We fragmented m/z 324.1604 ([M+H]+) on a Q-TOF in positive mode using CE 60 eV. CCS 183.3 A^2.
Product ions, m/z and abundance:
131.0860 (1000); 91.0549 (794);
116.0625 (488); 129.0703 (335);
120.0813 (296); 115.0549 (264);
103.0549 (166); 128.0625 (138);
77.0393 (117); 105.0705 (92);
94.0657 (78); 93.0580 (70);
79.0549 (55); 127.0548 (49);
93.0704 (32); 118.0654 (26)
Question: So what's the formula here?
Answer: C20H21NO3
Question: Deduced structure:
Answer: CC(C(=O)O)c1cccc(NC(=O)Cc2ccc3c(c2)CCC3)c1
